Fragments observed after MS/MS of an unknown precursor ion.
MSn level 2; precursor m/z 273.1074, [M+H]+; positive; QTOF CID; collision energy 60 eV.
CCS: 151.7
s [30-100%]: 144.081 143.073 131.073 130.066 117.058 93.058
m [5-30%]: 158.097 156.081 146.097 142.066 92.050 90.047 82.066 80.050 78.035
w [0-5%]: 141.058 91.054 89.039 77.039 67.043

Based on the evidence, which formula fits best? C12H17FN2O2S
Structural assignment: CS(=O)(=O)N1CCC(F)(Cc2ccccn2)CC1
